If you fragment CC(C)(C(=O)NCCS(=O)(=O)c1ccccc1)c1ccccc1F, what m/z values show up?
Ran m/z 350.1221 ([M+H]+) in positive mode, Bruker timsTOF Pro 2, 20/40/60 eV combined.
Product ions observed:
[137.077,100]  [109.046,86]  [186.059,31]  [350.123,14]  [83.030,3]
Collision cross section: 177.1
